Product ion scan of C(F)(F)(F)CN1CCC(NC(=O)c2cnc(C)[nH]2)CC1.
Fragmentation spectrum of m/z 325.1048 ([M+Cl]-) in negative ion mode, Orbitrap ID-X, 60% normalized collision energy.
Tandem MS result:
INTENSE [above 30% of base peak]:
81.0452 [C4H5N2-]
MODERATE [5-30%]:
124.0510 [C5H6N3O-]	183.0113
FAINT [below 5%]:
41.9981 [CNO-]	219.1245 [C11H15N4O-]	269.1216 [C12H15F2N4O-]	289.1271 [C12H16F3N4O-]
